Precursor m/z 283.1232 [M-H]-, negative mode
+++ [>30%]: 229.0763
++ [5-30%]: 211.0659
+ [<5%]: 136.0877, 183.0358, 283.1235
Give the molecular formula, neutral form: C12H20N4O2S
Interpreted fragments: 229.0763 C8H13N4O2S-; 211.0659 C8H11N4OS-; 136.0877 C7H10N3-
Structural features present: sulfonamide
Candidate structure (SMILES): C=CCCS(=O)(=O)NCc1nnc(C2CCC2)n1C
Give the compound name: N-[(5-cyclobutyl-4-methyl-4H-1,2,4-triazol-3-yl)methyl]but-3-ene-1-sulfonamide
Which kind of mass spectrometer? Bruker timsTOF Pro 2
Collision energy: stepped 20/40/60 eV
Collision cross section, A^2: 172.0
